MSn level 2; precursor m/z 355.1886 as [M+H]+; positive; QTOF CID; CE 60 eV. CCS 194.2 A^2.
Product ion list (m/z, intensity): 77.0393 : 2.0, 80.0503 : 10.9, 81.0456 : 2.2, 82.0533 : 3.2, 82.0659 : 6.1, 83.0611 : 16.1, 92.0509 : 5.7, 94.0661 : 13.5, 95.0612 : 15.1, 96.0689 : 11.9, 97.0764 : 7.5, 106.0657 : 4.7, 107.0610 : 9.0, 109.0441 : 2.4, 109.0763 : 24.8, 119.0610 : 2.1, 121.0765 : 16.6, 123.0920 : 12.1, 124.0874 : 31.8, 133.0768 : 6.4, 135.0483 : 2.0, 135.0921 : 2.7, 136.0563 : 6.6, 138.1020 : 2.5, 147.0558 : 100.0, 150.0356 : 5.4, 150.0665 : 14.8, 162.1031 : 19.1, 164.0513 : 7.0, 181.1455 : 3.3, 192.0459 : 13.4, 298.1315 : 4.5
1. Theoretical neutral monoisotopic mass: 354.1804
2. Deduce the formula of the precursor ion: C18H23N6O2+
3. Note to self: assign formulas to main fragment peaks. 162.1031 C9H12N3+, 150.0665 C7H8N3O+, 147.0558 C8H7N2O+, 124.0874 C6H10N3+, 121.0765 C7H9N2+, 109.0763 C6H9N2+, 95.0612 C5H7N2+, 83.0611 C4H7N2+
4. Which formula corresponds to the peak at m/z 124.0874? C6H10N3+
5. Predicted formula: C18H22N6O2
6. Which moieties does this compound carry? amide, tertiary amine, benzene ring, pyrrolidine, imidazole
7. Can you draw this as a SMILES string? c12ccc(CC(=O)NC3CN(C)CC3c3cncn3C)cc1[nH]c(=O)[nH]2
